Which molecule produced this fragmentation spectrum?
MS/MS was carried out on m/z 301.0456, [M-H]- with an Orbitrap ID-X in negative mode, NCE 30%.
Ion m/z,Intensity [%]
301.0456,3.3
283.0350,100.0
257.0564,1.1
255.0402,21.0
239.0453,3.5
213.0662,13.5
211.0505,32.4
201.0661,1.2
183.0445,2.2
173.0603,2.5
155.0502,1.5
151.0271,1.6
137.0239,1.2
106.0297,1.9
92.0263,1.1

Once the [M-H]- adduct is accounted for, M = 301.0456 + 1.0073 = 302.0529 Da.
Searched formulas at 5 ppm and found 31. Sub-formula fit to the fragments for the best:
C11H14ClF3O4 -1.3 ppm, 86%
C12H12F2N2O3S -2.6 ppm, 81%
C14H10N2O6 -3.3 ppm, 99%
C13H16FO3PS -4.3 ppm, 72%
In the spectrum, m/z 106.0297 is attributed to C6H4NO- from C14H10N2O6, which C11H14ClF3O4 cannot reproduce.
Result: C14H10N2O6 explains the most MS/MS signal at -3.3 ppm, RDBE 11.
Consistent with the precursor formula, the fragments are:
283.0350 C14H7N2O5-, loss of water (H2O)
255.0402 C13H7N2O4-, loss of formic acid (or H2O + CO) (CH2O2)
239.0453 C13H7N2O3-, loss of CH2O3
213.0662 C12H9N2O2-, loss of C2O4
211.0505 C12H7N2O2-, loss of C2H2O4
Product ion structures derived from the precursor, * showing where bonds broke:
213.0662 *c1cc(N=Nc2ccc(O)c(*)c2)ccc1O
211.0505 *c1cc(N=Nc2ccc(O)c(*)c2)ccc1O
Class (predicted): Azobenzenes
Matched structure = Olsalazine, C14H10N2O6, O=C(O)c1cc(N=Nc2ccc(O)c(C(=O)O)c2)ccc1O
